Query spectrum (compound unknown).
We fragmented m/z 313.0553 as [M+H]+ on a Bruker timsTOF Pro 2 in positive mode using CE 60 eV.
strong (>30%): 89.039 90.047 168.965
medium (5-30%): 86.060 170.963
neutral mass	312.0473
precursor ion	C13H18BrN2O2+
formula	C13H17BrN2O2
rdbe	6
groups	amide; secondary amine; benzene ring; morpholine; aryl bromide
smiles	CN(Cc1ccccc1Br)C(=O)C1CNCCO1
name	N-[(2-bromophenyl)methyl]-N-methylmorpholine-2-carboxamide
